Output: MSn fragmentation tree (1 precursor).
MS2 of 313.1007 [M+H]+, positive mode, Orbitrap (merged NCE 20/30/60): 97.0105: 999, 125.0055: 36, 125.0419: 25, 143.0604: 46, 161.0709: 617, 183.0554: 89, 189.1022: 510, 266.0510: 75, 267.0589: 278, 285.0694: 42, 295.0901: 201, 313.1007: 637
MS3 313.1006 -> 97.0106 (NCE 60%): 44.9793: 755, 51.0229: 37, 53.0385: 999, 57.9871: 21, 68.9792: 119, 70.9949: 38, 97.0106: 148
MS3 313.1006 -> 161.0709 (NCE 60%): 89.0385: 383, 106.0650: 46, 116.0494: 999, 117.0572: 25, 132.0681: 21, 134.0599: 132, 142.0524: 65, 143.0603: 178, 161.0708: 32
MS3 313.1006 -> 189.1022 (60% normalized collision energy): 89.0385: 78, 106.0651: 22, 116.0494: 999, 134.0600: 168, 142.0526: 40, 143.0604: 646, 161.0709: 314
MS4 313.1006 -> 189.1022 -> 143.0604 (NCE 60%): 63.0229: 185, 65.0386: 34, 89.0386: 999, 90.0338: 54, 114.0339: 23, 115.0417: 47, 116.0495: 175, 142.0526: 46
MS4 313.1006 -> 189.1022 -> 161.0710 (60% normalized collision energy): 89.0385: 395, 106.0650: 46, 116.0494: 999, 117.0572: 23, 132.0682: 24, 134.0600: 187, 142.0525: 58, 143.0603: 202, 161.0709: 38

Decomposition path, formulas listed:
C17H17N2O2S+ -(C12H12N2O2)-> C5H5S+
C17H17N2O2S+ -(C8H8OS)-> C9H9N2O+
C17H17N2O2S+ -(C6H4OS)-> C11H13N2O+ -(C2H6O)-> C9H7N2+
C17H17N2O2S+ -(C6H4OS)-> C11H13N2O+ -(C2H4)-> C9H9N2O+
Formula: C17H16N2O2S
Smiles: CCOc1ccc2cccc(NC(=O)Cc3cccs3)c2n1
